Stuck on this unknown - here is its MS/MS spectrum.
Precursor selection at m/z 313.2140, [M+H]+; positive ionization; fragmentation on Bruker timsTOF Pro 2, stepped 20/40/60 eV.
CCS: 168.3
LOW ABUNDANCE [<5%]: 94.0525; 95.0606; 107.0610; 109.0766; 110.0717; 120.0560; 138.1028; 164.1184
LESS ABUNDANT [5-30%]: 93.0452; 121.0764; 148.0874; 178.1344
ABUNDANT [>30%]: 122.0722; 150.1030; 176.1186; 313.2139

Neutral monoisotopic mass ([M+H]+): 313.2140 - 1.0073 = 312.2067 Da
Accurate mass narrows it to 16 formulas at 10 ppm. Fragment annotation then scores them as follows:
C17H24N6 +1.5 ppm, 86%
C14H25FN6O -2.1 ppm, 86%
C14H28N6S -9.3 ppm, 86%
Rather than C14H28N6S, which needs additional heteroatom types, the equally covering C17H24N6 is selected (+1.5 ppm, RDBE 9).
Consistent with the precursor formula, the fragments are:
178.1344 C10H16N3+, loss of C7H9N3
176.1186 C10H14N3+, loss of C7H11N3
150.1030 C8H12N3+, loss of C9H13N3
148.0874 C8H10N3+, loss of C9H15N3
122.0722 C6H8N3+, loss of C11H17N3
121.0764 C7H9N2+, loss of C10H16N4
93.0452 C5H5N2+, loss of C12H20N4
Fragments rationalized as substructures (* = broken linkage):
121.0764 *c1cc(C)nc(CC)n1
93.0452 *c1ccc(C)nn1
The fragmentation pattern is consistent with CCc1nc(C)cc(N2CCCN(c3ccc(C)nn3)CC2)n1, formula C17H24N6.
